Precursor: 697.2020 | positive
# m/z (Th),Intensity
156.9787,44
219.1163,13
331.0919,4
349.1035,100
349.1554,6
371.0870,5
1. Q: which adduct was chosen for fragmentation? [2M+H]+
2. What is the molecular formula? C17H20N2O2S2
3. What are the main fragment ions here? 156.9787 C6H5OS2+
4. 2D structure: CSc1ccsc1C(=O)Nc1cccc(NC(=O)C(C)(C)C)c1
5. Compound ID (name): N-[3-(2,2-dimethylpropanamido)phenyl]-3-(methylsulfanyl)thiophene-2-carboxamide
6. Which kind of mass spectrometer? Bruker timsTOF Pro 2
7. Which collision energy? 20/40/60 eV combined
8. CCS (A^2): 250.8
